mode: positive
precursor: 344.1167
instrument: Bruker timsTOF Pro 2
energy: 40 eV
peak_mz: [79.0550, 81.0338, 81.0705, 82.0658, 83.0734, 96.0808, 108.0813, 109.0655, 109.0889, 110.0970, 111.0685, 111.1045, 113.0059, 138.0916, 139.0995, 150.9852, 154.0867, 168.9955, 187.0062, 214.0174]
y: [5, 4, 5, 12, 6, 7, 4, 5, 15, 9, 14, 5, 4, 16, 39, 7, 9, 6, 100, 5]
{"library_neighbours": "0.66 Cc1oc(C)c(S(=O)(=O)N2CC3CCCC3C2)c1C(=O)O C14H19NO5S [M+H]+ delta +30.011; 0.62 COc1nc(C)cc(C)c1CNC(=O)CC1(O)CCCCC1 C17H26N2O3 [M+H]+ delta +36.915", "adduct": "[M+H]+", "candidate_formulas": "C15H21NO6S (+1.4 ppm), C9H19F5N3O3P (+2.9 ppm), C8H19ClFN9OS (-3.4 ppm), C10H22ClN5O4S (+3.8 ppm); 70 CHNOPSFCl formulas within 10 ppm", "formula": "C15H21NO6S", "groups": "carboxylic acid; sulfonamide; piperidine; furan", "smiles": "Cc1oc(C)c(S(=O)(=O)N2CCCC3(CCOC3)C2)c1C(=O)O"}
